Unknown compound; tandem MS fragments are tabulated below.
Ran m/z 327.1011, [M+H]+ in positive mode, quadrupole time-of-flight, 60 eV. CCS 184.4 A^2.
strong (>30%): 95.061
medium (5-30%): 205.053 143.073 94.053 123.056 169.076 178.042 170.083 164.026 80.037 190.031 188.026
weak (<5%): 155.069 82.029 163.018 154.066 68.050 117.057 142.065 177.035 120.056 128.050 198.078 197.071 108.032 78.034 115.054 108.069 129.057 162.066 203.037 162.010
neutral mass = 326.0934
precursor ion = C17H16ClN4O+
fragments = 205.053 C11H10ClN2+; 178.042 C10H9ClN+; 170.083 C11H10N2+; 169.076 C11H9N2+; 143.073 C10H9N+; 123.056 C6H7N2O+; 95.061 C5H7N2+; 94.053 C5H6N2+
formula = C17H15ClN4O
rdbe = 12
groups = amide, benzene ring, indole, aryl chloride
smiles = Cc1cc(C(=O)N2CCn3c(cc4cc(Cl)ccc43)C2)cnn1
name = 5-{8-chloro-1H,2H,3H,4H-pyrazino[1,2-a]indole-2-carbonyl}-3-methylpyridazine
